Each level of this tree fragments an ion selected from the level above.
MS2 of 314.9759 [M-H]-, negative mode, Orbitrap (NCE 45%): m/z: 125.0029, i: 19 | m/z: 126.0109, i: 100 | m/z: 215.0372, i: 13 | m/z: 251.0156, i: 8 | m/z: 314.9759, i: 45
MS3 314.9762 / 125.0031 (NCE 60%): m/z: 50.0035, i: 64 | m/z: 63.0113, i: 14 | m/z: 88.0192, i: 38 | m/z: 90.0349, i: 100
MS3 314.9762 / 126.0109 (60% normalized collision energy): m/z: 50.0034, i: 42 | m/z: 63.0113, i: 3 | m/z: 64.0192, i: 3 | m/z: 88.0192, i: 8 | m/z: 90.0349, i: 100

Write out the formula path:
C12H9Cl2N2O2S-, minus C6H4ClNO2S gives C6H5ClN-
Question: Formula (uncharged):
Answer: C12H10Cl2N2O2S
Question: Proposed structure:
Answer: c1cccc(NS(=O)(=O)c2ccc(Cl)c(N)c2)c1Cl
